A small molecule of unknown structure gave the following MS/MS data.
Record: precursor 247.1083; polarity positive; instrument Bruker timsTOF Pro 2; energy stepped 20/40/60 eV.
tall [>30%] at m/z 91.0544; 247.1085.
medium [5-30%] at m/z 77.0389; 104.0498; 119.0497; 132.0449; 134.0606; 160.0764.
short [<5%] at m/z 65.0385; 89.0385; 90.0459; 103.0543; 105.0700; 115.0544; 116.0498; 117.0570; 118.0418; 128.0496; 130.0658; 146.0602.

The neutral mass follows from [M+H-CH3OH]+ as 247.1083 + 31.0189 = 278.1272 Da.
Exam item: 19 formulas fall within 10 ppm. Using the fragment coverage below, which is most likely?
C14H18N2O4 +2.1 ppm, 95%
C8H19N6O3P +5.8 ppm, 86%
C12H15FN6O -6.8 ppm, 53%
C13H21F2O2P +9.0 ppm, 56%
C14H18N2O4 (+2.1 ppm, RDBE 7) gives the best fit to the product ions.
Main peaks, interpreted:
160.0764 C10H10NO+, loss of C3H5NO2
132.0449 C8H6NO+, loss of C5H9NO2
119.0497 C8H7O+, loss of C5H8N2O2
104.0498 C7H6N+, loss of C6H9NO3
91.0544 C7H7+, loss of C6H8N2O3; benzyl/tropylium
Substructures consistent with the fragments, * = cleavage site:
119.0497 *c1ccccc1COC
91.0544 *Cc1ccccc1*
Structure: COCc1ccccc1C(=O)N1CCOC(C(N)=O)C1 (C14H18N2O4).
